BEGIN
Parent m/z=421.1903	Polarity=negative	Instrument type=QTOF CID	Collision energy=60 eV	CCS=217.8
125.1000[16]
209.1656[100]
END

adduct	[M+HCOO]-
formula	C21H29ClN2O2
fragments	209.1656 C12H21N2O-
rdbe	8
groups	amide; benzene ring; piperidine; aryl chloride
smiles	O=C(NC1CCN(C(=O)CCc2ccccc2Cl)CC1)C1CCCCC1
name	N-{1-[3-(2-chlorophenyl)propanoyl]piperidin-4-yl}cyclohexanecarboxamide
